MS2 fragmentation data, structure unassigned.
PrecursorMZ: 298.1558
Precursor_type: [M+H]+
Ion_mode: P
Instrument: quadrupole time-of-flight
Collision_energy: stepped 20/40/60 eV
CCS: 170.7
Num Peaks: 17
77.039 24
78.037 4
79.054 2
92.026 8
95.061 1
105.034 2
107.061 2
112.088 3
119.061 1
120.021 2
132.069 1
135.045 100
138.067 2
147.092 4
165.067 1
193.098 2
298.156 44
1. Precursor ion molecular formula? C17H20N3O2+
2. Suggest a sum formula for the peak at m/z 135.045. C8H7O2+
3. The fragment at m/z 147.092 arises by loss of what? C8H9NO2
4. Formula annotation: C17H19N3O2
5. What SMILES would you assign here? COc1ccccc1C(=O)NC1CCN(c2ccccn2)C1
